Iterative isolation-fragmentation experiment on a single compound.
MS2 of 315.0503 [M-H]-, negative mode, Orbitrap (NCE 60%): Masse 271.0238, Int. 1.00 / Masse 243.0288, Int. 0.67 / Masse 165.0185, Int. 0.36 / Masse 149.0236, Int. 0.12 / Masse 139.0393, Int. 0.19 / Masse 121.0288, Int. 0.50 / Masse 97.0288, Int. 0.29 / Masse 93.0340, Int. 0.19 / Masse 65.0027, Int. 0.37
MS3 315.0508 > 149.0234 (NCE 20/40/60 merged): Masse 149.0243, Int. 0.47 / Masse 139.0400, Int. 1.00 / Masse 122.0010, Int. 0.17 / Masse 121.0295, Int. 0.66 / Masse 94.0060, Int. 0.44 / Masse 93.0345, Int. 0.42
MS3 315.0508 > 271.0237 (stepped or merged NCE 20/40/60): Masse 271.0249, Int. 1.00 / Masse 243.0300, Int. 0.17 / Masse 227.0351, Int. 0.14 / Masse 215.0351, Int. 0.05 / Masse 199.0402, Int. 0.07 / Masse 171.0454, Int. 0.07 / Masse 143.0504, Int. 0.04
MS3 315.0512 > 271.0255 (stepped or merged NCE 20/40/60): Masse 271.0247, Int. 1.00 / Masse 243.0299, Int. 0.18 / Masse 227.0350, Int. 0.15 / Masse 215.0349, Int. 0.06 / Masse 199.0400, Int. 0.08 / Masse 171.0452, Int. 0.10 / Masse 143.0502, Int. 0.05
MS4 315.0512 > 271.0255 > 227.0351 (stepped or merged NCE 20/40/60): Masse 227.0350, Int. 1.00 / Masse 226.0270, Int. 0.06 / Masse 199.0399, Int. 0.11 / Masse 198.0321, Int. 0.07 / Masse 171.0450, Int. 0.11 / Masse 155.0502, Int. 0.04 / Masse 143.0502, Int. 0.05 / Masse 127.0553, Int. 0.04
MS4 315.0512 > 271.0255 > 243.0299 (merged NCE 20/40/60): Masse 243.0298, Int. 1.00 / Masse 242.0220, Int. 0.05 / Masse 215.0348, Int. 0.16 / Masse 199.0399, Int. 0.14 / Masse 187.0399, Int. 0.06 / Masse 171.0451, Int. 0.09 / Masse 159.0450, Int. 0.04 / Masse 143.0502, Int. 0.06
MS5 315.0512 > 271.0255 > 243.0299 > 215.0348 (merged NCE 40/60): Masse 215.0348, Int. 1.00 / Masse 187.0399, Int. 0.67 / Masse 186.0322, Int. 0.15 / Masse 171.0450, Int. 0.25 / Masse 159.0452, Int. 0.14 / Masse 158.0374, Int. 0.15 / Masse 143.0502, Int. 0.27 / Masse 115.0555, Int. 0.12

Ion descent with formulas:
C16H11O7- -(C8H6O4)-> C8H5O3-
C16H11O7- -(C2H4O)-> C14H7O6- -(CO2)-> C13H7O4-
C16H11O7- -(C2H4O)-> C14H7O6- -(CO)-> C13H7O5- -(CO)-> C12H7O4-
Formula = C16H12O7
Class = Phenylpropanoids and polyketides > Flavonoids
Name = Azaleatin
Smiles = COc1cc(O)cc2oc(-c3ccc(O)c(O)c3)c(O)c(=O)c12
